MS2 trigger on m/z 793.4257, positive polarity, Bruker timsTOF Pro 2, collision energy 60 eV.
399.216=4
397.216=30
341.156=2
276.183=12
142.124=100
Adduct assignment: [2M+H]+. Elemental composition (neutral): C20H32N2O4S. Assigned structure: CCCCN1CCOCC1C(=O)Nc1cccc(CS(=O)(=O)C(C)(C)C)c1.
